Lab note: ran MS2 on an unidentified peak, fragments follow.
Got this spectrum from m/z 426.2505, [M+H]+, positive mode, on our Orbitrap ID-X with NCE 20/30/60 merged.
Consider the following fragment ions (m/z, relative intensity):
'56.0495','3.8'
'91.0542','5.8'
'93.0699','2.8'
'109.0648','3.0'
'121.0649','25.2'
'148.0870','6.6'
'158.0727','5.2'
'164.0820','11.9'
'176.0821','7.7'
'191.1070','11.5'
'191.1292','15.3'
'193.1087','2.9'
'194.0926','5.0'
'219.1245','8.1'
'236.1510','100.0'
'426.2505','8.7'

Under [M+H]+, neutral M equals 426.2505 - 1.0073 = 425.2432 Da.
31 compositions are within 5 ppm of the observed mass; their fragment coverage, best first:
C23H31N5O3 +1.3 ppm, 100%
C20H32FN5O4 -1.4 ppm, 100%
C18H32ClN9O +3.3 ppm, 100%
C17H32N9O2P +3.7 ppm, 100%
C21H36N3O4P -2.6 ppm, 92%
Result: C23H31N5O3 (+1.3 ppm, RDBE 11). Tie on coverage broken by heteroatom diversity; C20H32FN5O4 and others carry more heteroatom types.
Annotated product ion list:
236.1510 C11H18N5O+, loss of C12H14O2
191.1292 C10H15N4+, loss of C13H17NO3
191.1070 C12H15O2+, loss of C11H17N5O
164.0820 C8H10N3O+, loss of C15H22N2O2
121.0649 C8H9O+, loss of C15H23N5O2
Q: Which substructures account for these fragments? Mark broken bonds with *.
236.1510 *N1CCN(c2nnc(C)c(C)c2C(N)=O)CC1
191.1292 *c1c(N2CCN(*)CC2)nnc(C)c1C
191.1070 *C(=O)CC(C)Cc1ccccc1OC
121.0649 *Cc1ccccc1OC
What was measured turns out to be C(c1ccccc1OC)C(C)CC(=O)N1CCN(c2nnc(C)c(C)c2C(N)=O)CC1, i.e. C23H31N5O3.
